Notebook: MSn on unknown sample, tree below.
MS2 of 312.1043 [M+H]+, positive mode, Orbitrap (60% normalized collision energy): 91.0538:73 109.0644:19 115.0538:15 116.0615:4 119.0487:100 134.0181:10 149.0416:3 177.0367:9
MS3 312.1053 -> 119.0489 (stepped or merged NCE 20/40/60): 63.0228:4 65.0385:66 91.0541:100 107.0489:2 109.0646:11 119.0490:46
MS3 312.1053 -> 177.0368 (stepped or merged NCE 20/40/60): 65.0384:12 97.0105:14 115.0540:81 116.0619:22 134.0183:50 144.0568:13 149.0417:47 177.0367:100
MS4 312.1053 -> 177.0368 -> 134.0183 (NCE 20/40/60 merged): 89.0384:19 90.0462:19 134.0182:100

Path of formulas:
C18H18NO2S+ -(C10H11NOS)-> C8H7O+
C18H18NO2S+ -(C8H9NO)-> C10H9OS+ -(C2H3O)-> C8H6S+
What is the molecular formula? C18H17NO2S
SMILES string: Cc1ccccc1C(=O)NCCc1ccc(-c2ccoc2)s1
